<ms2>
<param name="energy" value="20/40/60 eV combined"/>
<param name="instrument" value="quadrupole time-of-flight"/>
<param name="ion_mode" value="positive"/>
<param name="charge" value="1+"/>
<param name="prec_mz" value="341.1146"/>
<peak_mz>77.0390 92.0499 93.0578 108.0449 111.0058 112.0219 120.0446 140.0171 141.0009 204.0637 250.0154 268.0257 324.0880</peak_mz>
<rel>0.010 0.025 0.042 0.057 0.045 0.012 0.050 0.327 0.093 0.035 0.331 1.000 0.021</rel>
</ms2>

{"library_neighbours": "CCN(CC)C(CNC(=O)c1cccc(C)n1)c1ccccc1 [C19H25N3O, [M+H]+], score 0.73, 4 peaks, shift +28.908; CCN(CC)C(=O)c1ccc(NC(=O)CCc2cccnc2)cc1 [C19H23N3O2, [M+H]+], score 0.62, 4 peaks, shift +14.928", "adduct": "[M+NH4]+", "formula": "C13H16F3NO3S", "fragments": "268.0257 C9H9F3NO3S+; 250.0154 C9H7F3NO2S+; 141.0009 C6H5O2S+", "smiles": "CC(C)(C)S(=O)(=O)c1ccc(NC(=O)CC(F)(F)F)cc1"}
